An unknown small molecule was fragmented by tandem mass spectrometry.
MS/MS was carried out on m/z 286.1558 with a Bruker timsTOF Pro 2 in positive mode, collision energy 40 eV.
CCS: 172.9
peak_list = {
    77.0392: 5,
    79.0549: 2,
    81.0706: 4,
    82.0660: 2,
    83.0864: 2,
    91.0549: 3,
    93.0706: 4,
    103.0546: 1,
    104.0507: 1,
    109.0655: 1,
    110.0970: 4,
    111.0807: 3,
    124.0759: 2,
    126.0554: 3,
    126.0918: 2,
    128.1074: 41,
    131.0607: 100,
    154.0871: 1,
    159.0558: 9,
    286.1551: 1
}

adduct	[M+H]+
formula	C16H19N3O2
smiles	n1cc2ccc(CC(=O)N3CCC4(CCOC4)C3)cc2[nH]1
